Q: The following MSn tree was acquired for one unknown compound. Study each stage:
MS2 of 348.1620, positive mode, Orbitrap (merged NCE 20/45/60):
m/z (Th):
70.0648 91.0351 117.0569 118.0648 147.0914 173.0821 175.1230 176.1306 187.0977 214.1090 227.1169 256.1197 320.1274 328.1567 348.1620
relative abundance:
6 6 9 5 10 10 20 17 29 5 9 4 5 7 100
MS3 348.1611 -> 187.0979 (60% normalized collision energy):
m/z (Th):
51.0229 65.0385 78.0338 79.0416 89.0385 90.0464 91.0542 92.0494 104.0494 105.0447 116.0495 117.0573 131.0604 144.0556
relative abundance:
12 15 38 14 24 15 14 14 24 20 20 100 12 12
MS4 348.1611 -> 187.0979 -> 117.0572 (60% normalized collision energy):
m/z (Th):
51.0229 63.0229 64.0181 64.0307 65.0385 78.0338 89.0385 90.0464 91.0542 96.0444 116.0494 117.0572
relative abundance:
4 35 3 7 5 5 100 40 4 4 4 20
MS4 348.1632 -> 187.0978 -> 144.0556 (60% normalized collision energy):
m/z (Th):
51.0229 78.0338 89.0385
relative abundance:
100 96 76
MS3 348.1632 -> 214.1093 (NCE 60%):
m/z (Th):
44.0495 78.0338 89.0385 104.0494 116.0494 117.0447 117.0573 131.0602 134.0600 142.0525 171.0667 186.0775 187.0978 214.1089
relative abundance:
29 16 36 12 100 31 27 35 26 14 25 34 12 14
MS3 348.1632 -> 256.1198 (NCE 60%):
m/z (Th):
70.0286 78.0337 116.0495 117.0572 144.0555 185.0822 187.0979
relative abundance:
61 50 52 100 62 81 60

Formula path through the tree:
C17H20F2N5O+ -(C7H9F2NO)-> C10H11N4+ -(C2H5N)-> C8H6N3+
C17H20F2N5O+ -(C6H8F2O)-> C11H12N5+
C17H20F2N5O+ -(C4H6F2)-> C13H14N5O+
Q: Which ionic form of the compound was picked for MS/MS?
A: [M+H]+
Q: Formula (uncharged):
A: C17H19F2N5O
Q: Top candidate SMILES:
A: C=CCC(F)(F)C(=O)N1CCN(c2cc(-c3cccnc3)[nH]n2)CC1
